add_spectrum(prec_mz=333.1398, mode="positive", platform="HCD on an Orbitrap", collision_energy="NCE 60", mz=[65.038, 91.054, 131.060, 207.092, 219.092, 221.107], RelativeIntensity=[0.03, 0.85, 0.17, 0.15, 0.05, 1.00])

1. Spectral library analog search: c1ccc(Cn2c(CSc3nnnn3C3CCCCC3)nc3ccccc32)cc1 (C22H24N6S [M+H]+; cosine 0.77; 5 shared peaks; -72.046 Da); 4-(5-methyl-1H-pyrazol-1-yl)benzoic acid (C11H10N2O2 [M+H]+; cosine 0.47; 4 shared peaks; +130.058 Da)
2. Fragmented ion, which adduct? [M+H]+
3. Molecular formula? C21H17FN2O
4. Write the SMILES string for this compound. Fc1ccc(OCc2nc3ccccc3n2Cc2ccccc2)cc1
